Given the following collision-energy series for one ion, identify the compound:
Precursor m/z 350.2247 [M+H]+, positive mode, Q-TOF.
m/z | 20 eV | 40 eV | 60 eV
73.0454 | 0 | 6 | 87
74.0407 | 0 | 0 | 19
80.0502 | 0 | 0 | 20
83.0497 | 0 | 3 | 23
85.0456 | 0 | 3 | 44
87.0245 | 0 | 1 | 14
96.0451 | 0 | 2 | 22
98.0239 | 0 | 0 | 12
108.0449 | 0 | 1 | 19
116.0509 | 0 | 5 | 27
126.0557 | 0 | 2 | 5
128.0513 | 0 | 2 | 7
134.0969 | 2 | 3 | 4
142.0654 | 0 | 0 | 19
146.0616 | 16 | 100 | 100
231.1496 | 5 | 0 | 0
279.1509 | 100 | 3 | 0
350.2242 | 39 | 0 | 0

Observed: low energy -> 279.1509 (C15H20FN2O2+) base peak; high energy -> 146.0616 (C6H9FNO2+) base peak.
1. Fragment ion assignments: 279.1509 C15H20FN2O2+, 146.0616 C6H9FNO2+, 142.0654 C10H8N+, 116.0509 C5H7FNO+, 108.0449 C6H6NO+, 98.0239 C4H4NO2+, 87.0245 C4H4FO+, 85.0456 C5H6F+
2. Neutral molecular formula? C19H28FN3O2
3. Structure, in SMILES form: Cc1ccc(C(CNC(=O)N2CCC(F)(CO)C2)N2CCCC2)cc1
